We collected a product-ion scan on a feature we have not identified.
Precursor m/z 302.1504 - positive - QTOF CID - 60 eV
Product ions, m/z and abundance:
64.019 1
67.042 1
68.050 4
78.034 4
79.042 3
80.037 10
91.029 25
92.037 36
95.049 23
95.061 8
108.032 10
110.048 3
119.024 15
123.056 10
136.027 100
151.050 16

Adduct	[M+H]+
Formula	C16H19N3O3
Smiles	c1(CN(C(=O)Nc2cccnc2OC)C2CC2)ccc(C)o1
